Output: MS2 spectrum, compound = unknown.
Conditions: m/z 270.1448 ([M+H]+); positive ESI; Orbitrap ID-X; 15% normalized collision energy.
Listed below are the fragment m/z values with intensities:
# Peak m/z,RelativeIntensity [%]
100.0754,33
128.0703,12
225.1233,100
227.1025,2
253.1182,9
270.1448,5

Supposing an [M+H]+ ion, M works out to 270.1448 - 1.0073 = 269.1375 Da.
Of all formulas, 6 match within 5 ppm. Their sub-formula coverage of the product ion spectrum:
C12H19N3O4 -0.1 ppm, 100%
C10H21F2N3OS +0.7 ppm, 92%
C7H20ClN7O2 +3.1 ppm, 21%
The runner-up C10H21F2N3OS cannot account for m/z 128.0703, which C12H19N3O4 explains as C6H10NO2+.
Assigned: C12H19N3O4; ppm error -0.1; rings + double bonds 5.
Peak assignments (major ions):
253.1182 C12H17N2O4+, loss of ammonia (H3N)
225.1233 C11H17N2O3+, loss of formamide (or NH3 + CO) (CH3NO)
128.0703 C6H10NO2+, loss of C6H10N2O2
100.0754 C5H10NO+, loss of C7H10N2O3
All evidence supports C12H19N3O4 with the connectivity COC1CC(C(N)=O)N(C(=O)C2CC(=O)N(C)C2)C1.
